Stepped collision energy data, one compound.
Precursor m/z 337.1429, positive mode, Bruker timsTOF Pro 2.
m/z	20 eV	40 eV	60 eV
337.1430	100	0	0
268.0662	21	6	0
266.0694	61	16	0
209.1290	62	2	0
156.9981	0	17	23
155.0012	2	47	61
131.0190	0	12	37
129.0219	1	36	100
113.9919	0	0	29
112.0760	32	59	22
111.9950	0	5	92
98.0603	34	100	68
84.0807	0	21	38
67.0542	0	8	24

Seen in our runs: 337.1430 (C16H22ClN4O2+) tops the low-energy scan, 129.0219 (C5H6ClN2+) tops the high-energy scan.
Adduct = [M+H]+
Formula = C16H21ClN4O2
Smiles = O=C(Nc1cc(Cl)ccn1)C1CCN(C(=O)N2CCCC2)CC1
